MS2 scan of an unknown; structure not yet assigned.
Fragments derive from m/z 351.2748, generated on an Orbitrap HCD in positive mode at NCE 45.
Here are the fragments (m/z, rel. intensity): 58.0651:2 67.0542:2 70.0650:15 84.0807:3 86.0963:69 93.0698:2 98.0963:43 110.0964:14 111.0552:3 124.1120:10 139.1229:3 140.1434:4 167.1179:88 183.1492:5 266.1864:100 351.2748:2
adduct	[M+H]+
formula	C19H34N4O2
smiles	CN1C2CCC1CN(C(=O)C(=O)NCC(C)(C)N1CCCCC1)CC2
